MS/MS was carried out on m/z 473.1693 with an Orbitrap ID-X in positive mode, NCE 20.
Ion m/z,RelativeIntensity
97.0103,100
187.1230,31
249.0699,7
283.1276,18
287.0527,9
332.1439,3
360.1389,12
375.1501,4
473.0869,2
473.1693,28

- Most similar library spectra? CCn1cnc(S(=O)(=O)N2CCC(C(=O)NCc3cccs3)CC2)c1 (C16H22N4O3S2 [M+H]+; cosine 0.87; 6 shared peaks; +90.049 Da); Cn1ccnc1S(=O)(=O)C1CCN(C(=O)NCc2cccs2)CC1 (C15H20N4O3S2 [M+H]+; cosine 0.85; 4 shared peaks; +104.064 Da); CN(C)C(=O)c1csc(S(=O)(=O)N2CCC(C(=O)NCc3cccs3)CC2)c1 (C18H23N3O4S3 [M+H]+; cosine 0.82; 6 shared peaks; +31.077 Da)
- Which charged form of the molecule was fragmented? [M+H]+
- Which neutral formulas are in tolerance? C20H35ClFO5PS (+1.0 ppm), C18H32O12S (+1.2 ppm), C17H25ClF4N6O3 (+1.6 ppm), C23H28N4O3S2 (+3.7 ppm), C15H29F5N4O3S2 (+4.0 ppm); 157 CHNOPSFCl formulas within 5 ppm
- Best-fit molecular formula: C23H28N4O3S2
- Major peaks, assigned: 375.1501 C18H23N4O3S+; 360.1389 C18H22N3O3S+; 332.1439 C17H22N3O2S+; 187.1230 C12H15N2+; 97.0103 C5H5S+
- Can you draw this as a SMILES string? Cc1ccc(-n2nc(C)c(S(=O)(=O)N3CCC(C(=O)NCc4cccs4)CC3)c2C)cc1
